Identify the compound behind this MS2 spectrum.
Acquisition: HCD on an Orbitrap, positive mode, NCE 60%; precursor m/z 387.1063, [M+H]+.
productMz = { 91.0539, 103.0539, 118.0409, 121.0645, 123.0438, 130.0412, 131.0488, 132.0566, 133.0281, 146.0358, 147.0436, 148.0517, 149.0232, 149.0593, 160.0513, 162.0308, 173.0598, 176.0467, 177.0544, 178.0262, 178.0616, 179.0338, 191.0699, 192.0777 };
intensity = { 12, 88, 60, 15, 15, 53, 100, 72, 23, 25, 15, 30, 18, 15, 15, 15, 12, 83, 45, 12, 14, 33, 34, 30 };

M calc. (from [M+H]+): 387.1063 - 1.0073 = 386.0990 Da
Mass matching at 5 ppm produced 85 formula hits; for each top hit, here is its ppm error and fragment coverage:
C14H19N4O7P -0.3 ppm, 100%
C21H19FO4S +0.6 ppm, 100%
C15H19ClN4O6 -0.7 ppm, 100%
C13H15FN6O7 +1.0 ppm, 100%
C20H18O8 -3.0 ppm, 100%
Parsimony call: C20H18O8 (-3.0 ppm, RDBE 12) beats C14H19N4O7P, which covers the fragments equally but needs more heteroatom kinds.
Fragment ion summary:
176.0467 C10H8O3+, loss of C10H11O5
132.0566 C9H8O+, loss of C11H11O7
131.0488 C9H7O+, loss of C11H12O7
118.0409 C8H6O+, loss of C12H13O7
103.0539 C8H7+, loss of C12H12O8
This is Moluccanin (C20H18O8): COc1cc(C2Oc3cc4oc(=O)ccc4cc3OC2CO)cc(OC)c1O
